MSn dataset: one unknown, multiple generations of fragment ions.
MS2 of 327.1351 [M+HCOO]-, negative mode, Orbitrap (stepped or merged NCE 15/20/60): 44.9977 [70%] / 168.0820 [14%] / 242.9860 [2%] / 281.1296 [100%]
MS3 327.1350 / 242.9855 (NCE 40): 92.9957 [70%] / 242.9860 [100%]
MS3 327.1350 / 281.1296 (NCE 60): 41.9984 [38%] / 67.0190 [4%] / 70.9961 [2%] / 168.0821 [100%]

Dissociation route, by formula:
C18H19N2O4-, minus CH2O2 gives C17H17N2O2-
{"formula": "C17H18N2O2", "smiles": "c1c(C)cccc1-c1cncc(C(=O)NC2CCOC2)c1"}
